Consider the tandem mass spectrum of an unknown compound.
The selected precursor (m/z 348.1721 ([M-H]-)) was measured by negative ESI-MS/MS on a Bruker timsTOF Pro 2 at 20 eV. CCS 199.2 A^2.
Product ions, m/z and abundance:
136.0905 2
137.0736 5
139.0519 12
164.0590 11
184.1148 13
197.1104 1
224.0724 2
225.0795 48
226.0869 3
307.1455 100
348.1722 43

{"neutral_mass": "349.1790", "precursor_ion": "C21H22N3O2-", "fragments": "307.1455 C19H19N2O2-; 184.1148 C13H14N-; 164.0590 C8H8N2O2-; 139.0519 C6H7N2O2-; 137.0736 C7H9N2O-", "neutral_losses": "C2H3N (acetonitrile) to 307.1455", "formula": "C21H23N3O2", "rdbe": "12", "groups": "urea, benzene ring, pyrrolidine", "smiles": "Cc1noc(C2CC2)c1NC(=O)N1C2C=C(c3ccccc3)CC1CC2", "name": "N-(5-cyclopropyl-3-methyl-1,2-oxazol-4-yl)-3-phenyl-8-azabicyclo[3.2.1]oct-2-ene-8-carboxamide"}
